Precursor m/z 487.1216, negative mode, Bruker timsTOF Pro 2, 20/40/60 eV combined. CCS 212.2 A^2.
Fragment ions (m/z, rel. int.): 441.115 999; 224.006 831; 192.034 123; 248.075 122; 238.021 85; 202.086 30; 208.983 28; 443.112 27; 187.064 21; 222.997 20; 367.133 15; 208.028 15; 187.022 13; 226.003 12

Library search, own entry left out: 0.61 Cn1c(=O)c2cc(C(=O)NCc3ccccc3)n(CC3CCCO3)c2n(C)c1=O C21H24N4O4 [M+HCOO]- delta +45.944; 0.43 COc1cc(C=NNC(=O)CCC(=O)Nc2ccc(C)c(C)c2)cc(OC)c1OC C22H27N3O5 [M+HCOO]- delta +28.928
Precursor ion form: [M+HCOO]-
Which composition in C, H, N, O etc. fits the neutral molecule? C22H23ClN4O2S
Major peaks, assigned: 441.115 C22H22ClN4O2S-; 248.075 C13H14NO2S-; 238.021 C10H9ClN3S-; 224.006 C9H7ClN3S-
Losses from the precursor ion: CH2O2 (formic acid from the adduct) to 441.115
Which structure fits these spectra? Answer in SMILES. COc1ccc(C(NC(=O)CSc2nnc(-c3ccc(Cl)cc3)n2C)C2CC2)cc1
